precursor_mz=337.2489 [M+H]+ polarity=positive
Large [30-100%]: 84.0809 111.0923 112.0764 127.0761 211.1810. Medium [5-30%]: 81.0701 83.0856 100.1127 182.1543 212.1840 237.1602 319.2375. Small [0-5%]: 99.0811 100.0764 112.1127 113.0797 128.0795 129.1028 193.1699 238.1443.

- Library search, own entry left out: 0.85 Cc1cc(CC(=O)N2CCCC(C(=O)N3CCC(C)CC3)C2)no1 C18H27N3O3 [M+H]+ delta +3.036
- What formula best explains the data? C19H32N2O3
- Give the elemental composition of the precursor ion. C19H33N2O3+
- Which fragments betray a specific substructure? 84.0809 = tetrahydropyridinium (piperidine type)
- Tentative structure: CC1CC(C(=O)N2CCCC(C(=O)NC3CCCCC3)C2)CCO1
- Which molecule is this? N-cyclohexyl-1-(2-methyloxane-4-carbonyl)piperidine-3-carboxamide
- MS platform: Bruker timsTOF Pro 2
- Which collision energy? 40 eV
- Collision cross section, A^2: 185.3
